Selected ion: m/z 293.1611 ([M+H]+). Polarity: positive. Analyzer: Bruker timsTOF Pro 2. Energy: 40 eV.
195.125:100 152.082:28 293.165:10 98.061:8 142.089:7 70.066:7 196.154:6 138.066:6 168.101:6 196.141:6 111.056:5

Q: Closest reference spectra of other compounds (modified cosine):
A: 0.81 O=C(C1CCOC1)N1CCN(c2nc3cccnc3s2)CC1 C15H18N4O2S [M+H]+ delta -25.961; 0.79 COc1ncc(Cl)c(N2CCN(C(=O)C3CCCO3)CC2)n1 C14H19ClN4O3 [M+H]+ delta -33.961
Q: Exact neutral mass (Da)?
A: 292.1535
Q: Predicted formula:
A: C14H20N4O3
Q: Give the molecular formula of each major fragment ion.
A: 195.125 C9H15N4O+; 152.082 C7H10N3O+; 98.061 C5H8NO+
Q: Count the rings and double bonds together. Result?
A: 7
Q: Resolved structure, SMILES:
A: C1CN(c2cc(OC)ncn2)CCN1C(=O)C1CCCO1
